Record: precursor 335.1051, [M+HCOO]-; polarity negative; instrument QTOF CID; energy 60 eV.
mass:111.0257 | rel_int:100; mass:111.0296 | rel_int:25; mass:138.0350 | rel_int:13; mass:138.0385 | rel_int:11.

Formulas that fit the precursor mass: C15H15FN2O3 (+0.8 ppm), C11H19F4O2P (+3.5 ppm), C8H18N8S2 (-9.3 ppm); 40 CHNOPSFCl formulas within 10 ppm. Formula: C15H15FN2O3. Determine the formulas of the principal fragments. 111.0257 C6H4FO-. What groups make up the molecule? urea, benzene ring, furan, aryl fluoride. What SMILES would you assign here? O=C(NCc1ccoc1)NC1CCOc2ccc(F)cc21. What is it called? 1-(6-fluoro-3,4-dihydro-2H-1-benzopyran-4-yl)-3-[(furan-3-yl)methyl]urea.
